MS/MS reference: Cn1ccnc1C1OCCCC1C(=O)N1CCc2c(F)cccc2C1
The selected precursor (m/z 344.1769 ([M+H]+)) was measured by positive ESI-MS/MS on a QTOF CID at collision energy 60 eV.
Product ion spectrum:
160.057 100
147.093 65
111.045 64
135.061 58
109.042 52
121.077 51
115.055 47
133.046 37
120.069 36
193.098 32
95.061 27
165.067 25
133.076 21
140.050 18
119.061 18
137.072 17
149.072 15
132.069 14
175.087 13
96.069 13
